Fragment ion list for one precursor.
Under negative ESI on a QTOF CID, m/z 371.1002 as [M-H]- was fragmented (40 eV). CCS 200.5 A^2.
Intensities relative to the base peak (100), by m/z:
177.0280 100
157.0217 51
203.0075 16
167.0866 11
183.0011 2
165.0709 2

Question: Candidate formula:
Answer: C20H15F3N2O2
Question: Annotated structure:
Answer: O=C(Nc1cc(C(F)(F)F)c[nH]c1=O)C(c1ccccc1)c1ccccc1
Question: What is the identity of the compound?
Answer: N-[2-oxo-5-(trifluoromethyl)-1,2-dihydropyridin-3-yl]-2,2-diphenylacetamide
